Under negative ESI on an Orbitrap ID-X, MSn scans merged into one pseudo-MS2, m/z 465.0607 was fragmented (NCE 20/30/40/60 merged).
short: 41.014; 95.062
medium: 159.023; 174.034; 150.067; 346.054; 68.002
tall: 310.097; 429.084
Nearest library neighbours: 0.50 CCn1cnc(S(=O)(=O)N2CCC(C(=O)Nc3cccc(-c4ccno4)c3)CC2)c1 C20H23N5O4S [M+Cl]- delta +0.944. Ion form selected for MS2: [M+Cl]-. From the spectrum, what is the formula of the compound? C15H22N6O3S3. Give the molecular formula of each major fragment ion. 429.084 C15H21N6O3S3-; 174.034 C5H8N3O2S-; 95.062 C5H7N2-. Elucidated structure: CCSc1nnc(NC(=O)C2CCN(S(=O)(=O)c3cn(CC)cn3)CC2)s1. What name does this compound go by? 1-[(1-ETHYL-1H-IMIDAZOL-4-YL)SULFONYL]-N-[5-(ETHYLSULFANYL)-1,3,4-THIADIAZOL-2-YL]PIPERIDINE-4-CARBOXAMIDE.
